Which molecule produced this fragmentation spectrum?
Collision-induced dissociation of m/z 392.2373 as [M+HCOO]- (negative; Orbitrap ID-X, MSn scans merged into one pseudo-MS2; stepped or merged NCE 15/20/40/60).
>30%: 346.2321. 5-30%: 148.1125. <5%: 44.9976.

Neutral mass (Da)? 347.2395
Identify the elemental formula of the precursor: C21H34N3O2S-
Looking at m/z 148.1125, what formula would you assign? C10H14N-
In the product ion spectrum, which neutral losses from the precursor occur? CH2O2 (formic acid from the adduct) to 346.2321
Formula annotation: C20H33N3S
Unsaturation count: 6
What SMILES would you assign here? CCCCc1ccc(NC(=S)NC2CC(C)(C)NC(C)(C)C2)cc1
